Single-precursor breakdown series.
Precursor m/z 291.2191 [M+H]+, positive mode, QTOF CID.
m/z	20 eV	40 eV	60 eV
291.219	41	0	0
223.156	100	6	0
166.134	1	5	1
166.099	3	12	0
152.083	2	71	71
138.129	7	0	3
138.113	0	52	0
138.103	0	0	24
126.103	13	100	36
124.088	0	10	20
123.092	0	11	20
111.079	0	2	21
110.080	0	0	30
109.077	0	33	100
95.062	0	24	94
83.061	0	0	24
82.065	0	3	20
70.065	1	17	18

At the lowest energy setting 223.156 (C11H19N4O+) is the base peak; at the highest, 109.077 (C6H9N2+) is.
Give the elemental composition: C16H26N4O. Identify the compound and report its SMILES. C1CC1N(CC(=O)Nc1c(C)nn(C)c1C)C1CCCC1. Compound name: 2-[cyclopentyl(cyclopropyl)amino]-N-(1,3,5-trimethyl-1H-pyrazol-4-yl)acetamide.
